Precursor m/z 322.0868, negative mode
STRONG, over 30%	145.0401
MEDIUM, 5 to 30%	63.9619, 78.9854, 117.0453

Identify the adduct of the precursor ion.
[M-H]-
Predicted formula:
C14H17N3O4S
Formula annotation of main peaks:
145.0401 C8H5N2O-, 78.9854 CH3O2S-, 63.9619 O2S-
What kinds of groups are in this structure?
amide, sulfone, benzene ring, pyrrolidine, imidazole
Q: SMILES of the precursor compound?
O=S(C)(=O)C1CCN(C(=O)Cn2c(=O)[nH]c3ccccc32)C1
Instrument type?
Orbitrap ID-X
CE:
NCE 60%
